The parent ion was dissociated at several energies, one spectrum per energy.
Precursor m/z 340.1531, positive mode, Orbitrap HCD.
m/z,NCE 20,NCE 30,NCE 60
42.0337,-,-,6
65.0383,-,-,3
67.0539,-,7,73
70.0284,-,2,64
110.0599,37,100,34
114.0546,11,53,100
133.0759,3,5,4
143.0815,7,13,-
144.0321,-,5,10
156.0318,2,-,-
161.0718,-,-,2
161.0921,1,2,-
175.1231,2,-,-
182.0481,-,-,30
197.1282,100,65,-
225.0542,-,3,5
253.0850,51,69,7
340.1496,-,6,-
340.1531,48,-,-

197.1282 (C10H17N2O2+) dominates at low energy and 114.0546 (C5H8NO2+) at high energy.
1. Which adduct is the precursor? [M+H]+
2. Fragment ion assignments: 253.0850 C11H14ClN4O+; 197.1282 C10H17N2O2+; 182.0481 C8H9ClN3+; 143.0815 C6H11N2O2+; 114.0546 C5H8NO2+; 110.0599 C6H8NO+; 70.0284 C3H4NO+; 67.0539 C5H7+
3. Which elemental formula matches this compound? C15H22ClN5O2
4. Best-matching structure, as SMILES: CN(c1ncc(Cl)cn1)C1CCN(C(=O)N2CCOCC2)CC1
5. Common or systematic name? 5-chloro-N-methyl-N-[1-(morpholine-4-carbonyl)piperidin-4-yl]pyrimidin-2-amine
